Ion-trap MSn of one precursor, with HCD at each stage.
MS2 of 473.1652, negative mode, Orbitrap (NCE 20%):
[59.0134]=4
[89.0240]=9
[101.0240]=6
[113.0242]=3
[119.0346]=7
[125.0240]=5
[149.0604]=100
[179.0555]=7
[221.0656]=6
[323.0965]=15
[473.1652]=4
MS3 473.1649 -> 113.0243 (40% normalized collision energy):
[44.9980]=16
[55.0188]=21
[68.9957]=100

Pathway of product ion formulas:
C21H29O12- -(C16H24O9)-> C5H5O3-
ADDUCT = [M-H]-
FORMULA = C21H30O12
NAME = beta-D-Glucopyranoside, 2-hydroxy-4-(2-propen-1-yl)phenyl 6-O-beta-D-glucopyranosyl-
SMILES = C=CCc1ccc(OC2OC(COC3OC(CO)C(O)C(O)C3O)C(O)C(O)C2O)c(O)c1
